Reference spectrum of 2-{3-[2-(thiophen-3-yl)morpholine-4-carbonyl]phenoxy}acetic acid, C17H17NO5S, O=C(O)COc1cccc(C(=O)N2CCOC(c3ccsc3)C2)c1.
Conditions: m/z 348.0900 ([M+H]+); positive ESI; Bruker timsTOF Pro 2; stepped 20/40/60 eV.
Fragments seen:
77.039|7 [C6H5+]; 81.034|3; 92.026|8 [C6H4O+]; 93.034|9 [C6H5O+];
105.034|5 [C7H5O+]; 109.029|10; 121.029|5 [C7H5O2+]; 151.039|14 [C8H7O3+];
179.035|100 [C9H7O4+]; 223.061|7 [C11H11O5+]; 272.075|4 [C15H14NO2S+]; 348.091|23 [C17H18NO5S+]
